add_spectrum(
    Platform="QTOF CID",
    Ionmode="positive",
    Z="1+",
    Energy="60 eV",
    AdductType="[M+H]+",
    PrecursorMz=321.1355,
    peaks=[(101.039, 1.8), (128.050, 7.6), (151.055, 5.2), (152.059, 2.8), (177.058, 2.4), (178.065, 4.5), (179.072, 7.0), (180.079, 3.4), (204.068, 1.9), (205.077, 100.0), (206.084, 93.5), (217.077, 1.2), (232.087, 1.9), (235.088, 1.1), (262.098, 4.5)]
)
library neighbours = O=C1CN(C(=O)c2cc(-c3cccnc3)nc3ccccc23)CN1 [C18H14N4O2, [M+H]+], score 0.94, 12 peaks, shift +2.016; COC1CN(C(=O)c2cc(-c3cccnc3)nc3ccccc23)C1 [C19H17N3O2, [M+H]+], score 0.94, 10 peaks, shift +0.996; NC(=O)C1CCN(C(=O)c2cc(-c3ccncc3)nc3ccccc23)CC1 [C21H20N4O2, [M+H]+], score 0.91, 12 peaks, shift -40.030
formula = C18H16N4O2
precursor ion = C18H17N4O2+
fragments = 262.098 C16H12N3O+; 206.084 C14H10N2+; 205.077 C14H9N2+; 128.050 C9H6N+
smiles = CNC(=O)CNC(=O)c1cc(-c2cccnc2)nc2ccccc12
